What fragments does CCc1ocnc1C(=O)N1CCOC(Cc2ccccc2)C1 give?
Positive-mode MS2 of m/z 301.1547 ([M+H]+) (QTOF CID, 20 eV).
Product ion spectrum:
pic 91.0547 / 6
pic 117.0706 / 32
pic 123.0556 / 2
pic 124.0399 / 34
pic 160.1129 / 19
pic 167.0823 / 90
pic 168.0662 / 18
pic 197.0931 / 7
pic 301.1553 / 100
Collision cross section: 164.8
